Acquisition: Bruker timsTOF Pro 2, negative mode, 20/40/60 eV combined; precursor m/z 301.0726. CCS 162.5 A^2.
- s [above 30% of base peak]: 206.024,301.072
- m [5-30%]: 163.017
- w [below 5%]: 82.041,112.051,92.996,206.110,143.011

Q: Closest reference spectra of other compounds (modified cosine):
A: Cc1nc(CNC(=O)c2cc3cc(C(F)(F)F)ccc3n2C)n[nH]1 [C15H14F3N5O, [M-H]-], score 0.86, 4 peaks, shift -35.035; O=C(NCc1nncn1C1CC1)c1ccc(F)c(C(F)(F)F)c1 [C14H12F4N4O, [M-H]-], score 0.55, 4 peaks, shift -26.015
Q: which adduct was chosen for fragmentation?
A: [M-H]-
Q: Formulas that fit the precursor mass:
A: C17H10N4O2 (-1.7 ppm), C12H10F4N4O (+2.7 ppm), C11H15ClN4O4 (+5.6 ppm), C10H23O4PS2 (+7.7 ppm); 55 CHNOPSFCl formulas within 10 ppm
Q: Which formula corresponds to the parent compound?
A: C12H10F4N4O
Q: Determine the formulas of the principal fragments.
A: 206.024 C8H4F4NO-; 163.017 C7H3F4-; 82.041 C3H4N3-
Q: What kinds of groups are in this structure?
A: amide, benzene ring, trifluoromethyl, aryl fluoride
Q: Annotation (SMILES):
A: Cc1nc(CNC(=O)c2ccc(F)c(C(F)(F)F)c2)n[nH]1
